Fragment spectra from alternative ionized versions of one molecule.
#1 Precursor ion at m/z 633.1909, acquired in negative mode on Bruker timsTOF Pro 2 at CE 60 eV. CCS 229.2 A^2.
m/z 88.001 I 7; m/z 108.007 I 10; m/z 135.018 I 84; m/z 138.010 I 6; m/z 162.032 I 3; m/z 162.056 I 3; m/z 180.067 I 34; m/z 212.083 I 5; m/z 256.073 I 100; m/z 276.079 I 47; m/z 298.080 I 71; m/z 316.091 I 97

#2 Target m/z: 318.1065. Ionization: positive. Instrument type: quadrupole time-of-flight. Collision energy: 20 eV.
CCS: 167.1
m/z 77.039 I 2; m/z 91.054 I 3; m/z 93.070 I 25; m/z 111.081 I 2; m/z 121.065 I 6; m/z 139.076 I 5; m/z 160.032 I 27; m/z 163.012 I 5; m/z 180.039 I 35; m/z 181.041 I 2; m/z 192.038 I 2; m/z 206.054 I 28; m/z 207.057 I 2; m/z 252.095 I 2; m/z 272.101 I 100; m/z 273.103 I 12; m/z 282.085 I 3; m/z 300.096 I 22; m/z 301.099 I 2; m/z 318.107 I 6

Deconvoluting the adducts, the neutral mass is 317.0991 from 633.1909 as [2M-H]-, 317.0992 from 318.1065 as [M+H]+.
Q: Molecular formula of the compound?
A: C13H14F3N3O3
Q: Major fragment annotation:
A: from the [M+H]+ precursor, 272.101 C12H13F3N3O+; 206.054 C7H7F3N3O+; 180.039 C5H5F3N3O+; 160.032 C5H4F2N3O+; 93.070 C7H9+
Q: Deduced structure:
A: O=C(NC1CC2CC(C(=O)O)CC21)c1[nH]ncc1C(F)(F)F
Q: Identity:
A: rac-(1R,5R,6S)-6-[4-(trifluoromethyl)-1H-pyrazole-5-amido]bicyclo[3.2.0]heptane-3-carboxylic acid
